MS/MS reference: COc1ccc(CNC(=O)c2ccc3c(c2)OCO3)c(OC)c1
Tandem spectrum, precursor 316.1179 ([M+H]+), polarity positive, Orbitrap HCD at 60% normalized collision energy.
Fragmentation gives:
(65.0383, 27); (77.0383, 22); (78.0461, 28); (91.0539, 316); (95.0488, 80); (106.0410, 25); (121.0645, 999); (139.0752, 212); (149.0232, 306); (151.0752, 729)
